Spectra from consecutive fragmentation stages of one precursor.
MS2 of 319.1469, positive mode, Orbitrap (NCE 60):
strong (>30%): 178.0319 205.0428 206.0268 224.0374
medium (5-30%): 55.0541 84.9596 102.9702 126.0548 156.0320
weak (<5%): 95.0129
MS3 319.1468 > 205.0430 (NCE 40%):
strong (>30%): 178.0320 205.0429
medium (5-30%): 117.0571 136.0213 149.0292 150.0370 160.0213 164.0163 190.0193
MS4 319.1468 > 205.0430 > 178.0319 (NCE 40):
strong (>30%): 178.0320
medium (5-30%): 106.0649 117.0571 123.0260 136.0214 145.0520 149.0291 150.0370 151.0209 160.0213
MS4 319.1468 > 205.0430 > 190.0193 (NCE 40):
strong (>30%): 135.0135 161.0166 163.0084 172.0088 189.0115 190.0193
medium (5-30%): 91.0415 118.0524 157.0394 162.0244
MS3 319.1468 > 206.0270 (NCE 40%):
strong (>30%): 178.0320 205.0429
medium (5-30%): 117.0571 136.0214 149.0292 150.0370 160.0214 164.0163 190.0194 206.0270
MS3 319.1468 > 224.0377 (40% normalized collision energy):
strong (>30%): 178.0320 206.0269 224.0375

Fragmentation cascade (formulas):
C17H23N2O2S+ -(C7H14O)-> C10H9N2OS+ -(CHN)-> C9H8NOS+
C17H23N2O2S+ -(C7H14O)-> C10H9N2OS+ -(CH3)-> C9H6N2OS+
C17H23N2O2S+ -(C7H15N)-> C10H8NO2S+
1. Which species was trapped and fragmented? [M+H]+
2. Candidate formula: C17H22N2O2S
3. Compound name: N-CYCLOHEPTYL-2,5-DIMETHYL-4-OXO-4H,5H-THIENO[3,2-C]PYRIDINE-3-CARBOXAMIDE
4. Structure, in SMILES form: Cc1sc2ccn(C)c(=O)c2c1C(=O)NC1CCCCCC1
